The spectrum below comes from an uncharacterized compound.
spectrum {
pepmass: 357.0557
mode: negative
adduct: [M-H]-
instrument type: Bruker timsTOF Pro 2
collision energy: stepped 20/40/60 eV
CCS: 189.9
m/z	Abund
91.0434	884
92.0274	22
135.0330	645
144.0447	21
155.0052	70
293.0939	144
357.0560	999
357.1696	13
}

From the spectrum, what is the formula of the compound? C17H14N2O5S
Structure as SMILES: NS(=O)(=O)c1ccc(C(=O)OCc2ncc(-c3ccccc3)o2)cc1
